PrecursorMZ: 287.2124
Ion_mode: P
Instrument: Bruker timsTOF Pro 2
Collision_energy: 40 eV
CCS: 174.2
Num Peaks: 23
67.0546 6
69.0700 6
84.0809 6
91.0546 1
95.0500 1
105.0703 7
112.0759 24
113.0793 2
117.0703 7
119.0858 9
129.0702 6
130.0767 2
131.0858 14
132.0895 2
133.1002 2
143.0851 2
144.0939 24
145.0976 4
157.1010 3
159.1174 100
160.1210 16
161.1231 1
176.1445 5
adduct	[M+H]+
precursor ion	C18H27N2O+
formula	C18H26N2O
groups	amide, primary amine, benzene ring, pyrrolidine
smiles	C1CC(c2ccc(C)c(C)c2)N(C(=O)C2CCC(N)C2)C1
